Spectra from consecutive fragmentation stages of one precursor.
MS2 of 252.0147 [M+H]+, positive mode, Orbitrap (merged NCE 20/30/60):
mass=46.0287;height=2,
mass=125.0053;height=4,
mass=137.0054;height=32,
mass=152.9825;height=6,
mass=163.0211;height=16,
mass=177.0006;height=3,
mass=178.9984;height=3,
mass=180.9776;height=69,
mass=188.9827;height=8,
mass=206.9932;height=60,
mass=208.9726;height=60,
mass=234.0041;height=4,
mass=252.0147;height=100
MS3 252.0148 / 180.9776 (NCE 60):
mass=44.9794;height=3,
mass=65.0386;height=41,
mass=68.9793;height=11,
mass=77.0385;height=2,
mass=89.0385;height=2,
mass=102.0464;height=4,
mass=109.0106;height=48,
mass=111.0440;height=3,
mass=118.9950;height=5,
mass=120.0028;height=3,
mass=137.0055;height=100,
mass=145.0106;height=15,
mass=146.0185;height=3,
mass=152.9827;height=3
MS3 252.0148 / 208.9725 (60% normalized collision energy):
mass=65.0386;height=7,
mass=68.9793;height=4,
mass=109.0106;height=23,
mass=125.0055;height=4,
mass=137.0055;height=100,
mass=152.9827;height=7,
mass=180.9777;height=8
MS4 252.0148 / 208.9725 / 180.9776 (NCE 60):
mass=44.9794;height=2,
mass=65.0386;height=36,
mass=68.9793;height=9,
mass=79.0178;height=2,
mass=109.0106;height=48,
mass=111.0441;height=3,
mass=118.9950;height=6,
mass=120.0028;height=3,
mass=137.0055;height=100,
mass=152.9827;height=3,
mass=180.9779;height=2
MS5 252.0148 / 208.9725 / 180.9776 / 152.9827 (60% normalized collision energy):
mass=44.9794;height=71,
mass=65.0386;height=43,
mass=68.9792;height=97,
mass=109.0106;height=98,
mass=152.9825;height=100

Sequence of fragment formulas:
C11H10NO2S2+, minus C3H5NO gives C8H5OS2+
C11H10NO2S2+, minus C2H5N gives C9H5O2S2+, minus CO gives C8H5OS2+, minus CO gives C7H5S2+
1. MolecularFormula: C11H9NO2S2
2. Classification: Benzothiophenes / 1-benzothiophenes
3. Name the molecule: kb NB 142-70
4. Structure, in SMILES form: O=C1NCCSc2c1sc1ccc(O)cc21
